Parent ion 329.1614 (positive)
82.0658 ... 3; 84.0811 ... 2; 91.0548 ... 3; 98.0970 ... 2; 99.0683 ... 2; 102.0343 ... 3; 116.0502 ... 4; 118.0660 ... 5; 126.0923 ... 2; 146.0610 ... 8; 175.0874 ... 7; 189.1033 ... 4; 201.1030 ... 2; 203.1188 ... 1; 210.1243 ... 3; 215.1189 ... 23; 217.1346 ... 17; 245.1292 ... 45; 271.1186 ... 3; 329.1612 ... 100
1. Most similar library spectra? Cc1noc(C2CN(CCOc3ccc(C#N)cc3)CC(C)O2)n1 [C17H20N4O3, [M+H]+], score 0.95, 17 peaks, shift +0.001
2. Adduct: [M+H]+
3. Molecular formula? C17H20N4O3
4. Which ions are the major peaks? 245.1292 C14H17N2O2+, 217.1346 C13H17N2O+, 215.1189 C13H15N2O+, 189.1033 C11H13N2O+, 175.0874 C10H11N2O+, 146.0610 C9H8NO+, 118.0660 C8H8N+, 116.0502 C8H6N+
5. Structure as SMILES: Cc1noc(C2CN(CCOc3cccc(C#N)c3)CC(C)O2)n1
6. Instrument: Bruker timsTOF Pro 2
7. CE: 20/40/60 eV combined
8. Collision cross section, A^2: 189.9
